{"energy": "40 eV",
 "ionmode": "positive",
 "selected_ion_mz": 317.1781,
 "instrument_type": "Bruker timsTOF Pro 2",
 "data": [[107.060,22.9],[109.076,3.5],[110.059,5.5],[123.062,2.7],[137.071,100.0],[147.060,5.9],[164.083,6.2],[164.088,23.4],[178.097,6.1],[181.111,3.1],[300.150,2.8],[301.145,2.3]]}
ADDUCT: [M+H]+
NEUTRAL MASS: 316.1699
FORMULA: C17H21FN4O
GROUPS: primary amine; tertiary amine; benzene ring; pyrrolidine; pyrazole; aryl fluoride
SMILES: NC1CN(Cc2n[nH]c3c2COCC3)CC1c1cccc(F)c1
